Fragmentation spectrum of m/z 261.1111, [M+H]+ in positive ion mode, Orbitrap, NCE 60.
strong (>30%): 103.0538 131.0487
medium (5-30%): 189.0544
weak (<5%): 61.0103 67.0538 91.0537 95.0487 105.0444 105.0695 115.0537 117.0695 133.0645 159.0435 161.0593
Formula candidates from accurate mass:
C9H17N4O3P (0.0 ppm), C10H17ClN4O2 (-0.7 ppm), C16H17FS (+1.2 ppm), C15H16O4 (-4.0 ppm); 10 CHNOPSFCl formulas within 5 ppm
Determine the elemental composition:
C15H16O4
Notes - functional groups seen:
ketone; methoxy; benzene ring
Assigned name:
Isomeranzin
Structural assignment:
COc1ccc2ccc(=O)oc2c1CC(=O)C(C)C
